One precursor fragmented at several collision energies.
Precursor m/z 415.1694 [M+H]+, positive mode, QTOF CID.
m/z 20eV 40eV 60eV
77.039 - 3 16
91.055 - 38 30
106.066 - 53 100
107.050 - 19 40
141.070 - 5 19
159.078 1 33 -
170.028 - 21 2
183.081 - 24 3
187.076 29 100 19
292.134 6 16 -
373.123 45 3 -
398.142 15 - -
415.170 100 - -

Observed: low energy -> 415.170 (C22H27N2O4S+) base peak; high energy -> 106.066 (C7H8N+) base peak.
FORMULA: C22H26N2O4S
SMILES: CC(C)c1ccc2c(c1)C1(CCO2)CC1C(=O)NCc1ccc(S(N)(=O)=O)cc1
